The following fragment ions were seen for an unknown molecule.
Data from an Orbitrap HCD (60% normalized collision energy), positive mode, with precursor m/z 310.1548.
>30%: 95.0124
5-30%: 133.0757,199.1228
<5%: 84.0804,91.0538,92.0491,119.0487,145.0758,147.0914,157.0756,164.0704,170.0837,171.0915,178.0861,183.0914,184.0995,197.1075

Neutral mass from [M+H]+: 310.1548 - 1.0073 = 309.1475 Da.
Searched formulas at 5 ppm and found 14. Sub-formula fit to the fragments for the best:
C8H17F2N9O2 +0.6 ppm, 89%
C18H19N3O2 -0.7 ppm, 100%
C9H21FN7O2P -1.0 ppm, 87%
C15H20FN3O3 -4.4 ppm, 98%
Most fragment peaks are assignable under C18H19N3O2, so it is kept (-0.7 ppm, RDBE 11).
Subformula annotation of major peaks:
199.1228 C13H15N2+, loss of C5H5NO2
178.0861 C10H12NO2+, loss of C8H8N2
171.0915 C11H11N2+, loss of C7H9NO2
170.0837 C11H10N2+, loss of C7H10NO2
133.0757 C8H9N2+, loss of C10H11NO2
95.0124 C5H3O2+, loss of C13H17N3
These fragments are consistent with furan-2-yl[2-(1-methyl-1H-benzimidazol-2-yl)piperidin-1-yl]methanone, C18H19N3O2 (Cn1c(C2CCCCN2C(=O)c2ccco2)nc2ccccc21).
Exact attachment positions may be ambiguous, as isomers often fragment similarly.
